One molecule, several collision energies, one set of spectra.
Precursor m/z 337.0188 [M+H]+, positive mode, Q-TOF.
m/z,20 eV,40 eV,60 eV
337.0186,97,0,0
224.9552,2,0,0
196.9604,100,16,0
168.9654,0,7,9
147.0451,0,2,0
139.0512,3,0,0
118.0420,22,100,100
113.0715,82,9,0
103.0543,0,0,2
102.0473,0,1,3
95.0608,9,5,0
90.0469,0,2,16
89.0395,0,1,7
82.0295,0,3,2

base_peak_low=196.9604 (C8H6BrO+); base_peak_high=118.0420 (C8H6O+)
1. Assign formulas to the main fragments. 196.9604 C8H6BrO+, 118.0420 C8H6O+, 113.0715 C5H9N2O+, 90.0469 C7H6+
2. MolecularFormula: C14H13BrN2O3
3. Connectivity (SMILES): N#CCC1(O)CN(C(=O)C2Cc3cc(Br)ccc3O2)C1
4. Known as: 2-[1-(5-bromo-2,3-dihydro-1-benzofuran-2-carbonyl)-3-hydroxyazetidin-3-yl]acetonitrile
